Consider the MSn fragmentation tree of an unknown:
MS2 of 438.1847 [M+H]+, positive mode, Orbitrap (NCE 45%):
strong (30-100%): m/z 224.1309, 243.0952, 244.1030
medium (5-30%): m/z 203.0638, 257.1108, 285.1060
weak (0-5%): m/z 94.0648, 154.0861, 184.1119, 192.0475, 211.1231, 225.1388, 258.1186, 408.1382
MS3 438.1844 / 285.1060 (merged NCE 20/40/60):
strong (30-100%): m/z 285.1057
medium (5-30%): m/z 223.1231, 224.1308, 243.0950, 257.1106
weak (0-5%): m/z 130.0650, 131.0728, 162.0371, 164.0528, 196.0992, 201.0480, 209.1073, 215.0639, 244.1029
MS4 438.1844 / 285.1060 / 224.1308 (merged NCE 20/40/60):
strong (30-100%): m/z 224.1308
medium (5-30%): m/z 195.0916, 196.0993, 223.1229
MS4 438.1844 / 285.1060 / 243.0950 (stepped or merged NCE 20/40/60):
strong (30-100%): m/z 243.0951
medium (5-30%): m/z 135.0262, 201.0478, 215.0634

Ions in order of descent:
C24H28N3O3S+, minus C8H11NO2 gives C16H17N2OS+, minus C2H2O gives C14H15N2S+
formula: C24H27N3O3S
smiles: COc1ccc(OC)c(NC(=O)CSC2=NC3(CCCC3)N=C2c2ccc(C)cc2)c1
